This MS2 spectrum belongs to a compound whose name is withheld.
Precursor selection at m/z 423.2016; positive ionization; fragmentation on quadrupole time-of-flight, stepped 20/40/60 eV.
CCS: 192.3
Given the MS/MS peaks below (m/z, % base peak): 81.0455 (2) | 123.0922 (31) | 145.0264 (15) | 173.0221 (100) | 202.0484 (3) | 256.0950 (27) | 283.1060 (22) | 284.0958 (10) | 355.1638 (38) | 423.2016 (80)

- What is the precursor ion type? [M+H]+
- Parent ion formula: C21H26F3N4O2+
- Neutral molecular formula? C21H25F3N4O2
- Total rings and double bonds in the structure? 10
- Proper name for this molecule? N-[2-methyl-3-(1H-pyrazol-1-yl)propyl]-1-[4-(trifluoromethyl)benzoyl]piperidine-4-carboxamide
- What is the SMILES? CC(CNC(=O)C1CCN(C(=O)c2ccc(C(F)(F)F)cc2)CC1)Cn1cccn1
